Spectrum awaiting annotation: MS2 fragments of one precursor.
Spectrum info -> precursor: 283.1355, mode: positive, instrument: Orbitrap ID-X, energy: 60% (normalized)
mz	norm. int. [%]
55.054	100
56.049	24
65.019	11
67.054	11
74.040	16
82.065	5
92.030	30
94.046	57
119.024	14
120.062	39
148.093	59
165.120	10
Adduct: [M+H]+
Neutral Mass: 282.1292
Precursor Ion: C13H17F2N4O+
Fragments: 148.093 C7H12F2N+, 120.062 C5H8F2N+, 119.024 C6H3N2O+, 94.046 C3H6F2N+, 92.030 C3H4F2N+, 74.040 C3H5FN+, 56.049 C3H6N+, 55.054 C4H7+
Formula: C13H16F2N4O
Rdbe: 7
Groups: amide; tertiary amine; nitrile; piperidine
Smiles: C1CC(NC(=O)c2ccc(C#N)[nH]2)CCN1CC(F)F
